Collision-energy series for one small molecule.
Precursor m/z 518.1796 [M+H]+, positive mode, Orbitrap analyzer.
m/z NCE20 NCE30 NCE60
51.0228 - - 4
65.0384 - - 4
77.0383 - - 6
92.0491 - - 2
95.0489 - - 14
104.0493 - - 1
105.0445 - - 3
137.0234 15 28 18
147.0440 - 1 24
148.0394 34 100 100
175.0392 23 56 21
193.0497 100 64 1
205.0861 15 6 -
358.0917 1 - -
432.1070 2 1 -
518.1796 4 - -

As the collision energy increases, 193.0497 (C10H9O4+) gives way to 148.0394 (C8H6NO2+) as the dominant ion.
Formula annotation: C29H27NO8
Class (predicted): Benzene and substituted derivatives / Benzophenones
Structure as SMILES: O=C(O)CCc1cc(C(=O)c2ccc(OC3CCCC3)cc2O)ccc1OCc1ccc2c(=O)[nH]oc2c1
